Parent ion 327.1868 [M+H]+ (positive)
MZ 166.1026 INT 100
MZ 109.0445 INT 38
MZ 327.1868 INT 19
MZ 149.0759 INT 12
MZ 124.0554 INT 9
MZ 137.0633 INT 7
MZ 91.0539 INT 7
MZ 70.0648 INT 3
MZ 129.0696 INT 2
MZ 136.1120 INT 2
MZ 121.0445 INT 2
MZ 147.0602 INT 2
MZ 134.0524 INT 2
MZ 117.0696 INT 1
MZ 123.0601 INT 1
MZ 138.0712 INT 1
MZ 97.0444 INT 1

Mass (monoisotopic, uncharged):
326.1794
State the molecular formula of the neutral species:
C20H23FN2O
Assign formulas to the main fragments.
166.1026 C10H13FN+; 149.0759 C10H10F+; 137.0633 C8H8FN+; 109.0445 C7H6F+; 91.0539 C7H7+
Identify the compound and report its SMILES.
O=C(NCCCc1ccccc1)NCC1(c2ccc(F)cc2)CC1
Instrument:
Orbitrap ID-X
CE:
stepped or merged NCE 15/20/30/60
